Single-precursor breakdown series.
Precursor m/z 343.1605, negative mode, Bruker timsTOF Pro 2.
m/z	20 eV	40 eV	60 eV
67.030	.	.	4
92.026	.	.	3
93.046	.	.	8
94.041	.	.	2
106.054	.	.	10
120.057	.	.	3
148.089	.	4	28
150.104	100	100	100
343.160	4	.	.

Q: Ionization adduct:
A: [M-H]-
Q: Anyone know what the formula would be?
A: C18H24N4OS
Q: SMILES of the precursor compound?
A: C1CCCC(c2ncc[nH]2)N1C(=O)NC(C)c1ccc(SC)cc1
